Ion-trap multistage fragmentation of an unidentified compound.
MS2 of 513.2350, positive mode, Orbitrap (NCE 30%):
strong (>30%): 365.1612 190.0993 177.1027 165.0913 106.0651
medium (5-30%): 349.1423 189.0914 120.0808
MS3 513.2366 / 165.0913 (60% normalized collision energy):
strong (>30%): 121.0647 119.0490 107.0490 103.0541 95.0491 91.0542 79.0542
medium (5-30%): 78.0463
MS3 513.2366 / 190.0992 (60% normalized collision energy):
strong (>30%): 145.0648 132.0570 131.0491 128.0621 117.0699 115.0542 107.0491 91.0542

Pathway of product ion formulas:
C29H32F3N2O3+, minus C19H19F3N2O gives C10H13O2+
C29H32F3N2O3+, minus C17H18F3N2O gives C12H14O2+
{"adduct": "[M+H]+", "formula": "C29H31F3N2O3", "smiles": "CNC(=O)C(c1ccccc1)N1CCc2cc(OC)c(OC)cc2C1CCc1ccc(C(F)(F)F)cc1", "name": "Almorexant"}
